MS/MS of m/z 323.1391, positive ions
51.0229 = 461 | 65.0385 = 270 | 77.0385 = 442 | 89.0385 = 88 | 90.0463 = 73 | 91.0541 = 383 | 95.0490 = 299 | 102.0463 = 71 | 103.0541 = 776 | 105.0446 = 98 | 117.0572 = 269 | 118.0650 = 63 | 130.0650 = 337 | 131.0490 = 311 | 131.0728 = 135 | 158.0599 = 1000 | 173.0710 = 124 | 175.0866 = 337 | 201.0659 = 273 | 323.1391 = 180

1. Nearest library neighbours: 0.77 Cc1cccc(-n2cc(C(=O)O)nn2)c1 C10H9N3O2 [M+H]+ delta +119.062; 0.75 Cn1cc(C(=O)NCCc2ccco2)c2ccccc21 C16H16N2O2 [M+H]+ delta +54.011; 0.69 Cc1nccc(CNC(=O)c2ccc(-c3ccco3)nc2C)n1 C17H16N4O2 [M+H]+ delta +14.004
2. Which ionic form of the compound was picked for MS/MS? [M+H]+
3. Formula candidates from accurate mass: C19H18N2O3 (+0.3 ppm), C13H24Cl2N4O (-2.8 ppm), C14H19ClN6O (+2.9 ppm), C13H19N6O2P (+3.5 ppm), C17H23O4P (-4.9 ppm); 24 CHNOPSFCl formulas within 5 ppm
4. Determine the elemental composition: C19H18N2O3
5. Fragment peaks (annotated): 158.0599 C10H8NO+; 103.0541 C8H7+; 51.0229 C4H3+
6. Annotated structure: c1ccc(OC)c(CC(=O)NCc2ccc(-c3ccco3)nc2)c1
7. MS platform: Orbitrap ID-X, MSn scans merged into one pseudo-MS2
8. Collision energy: NCE 20/40/45/60 merged
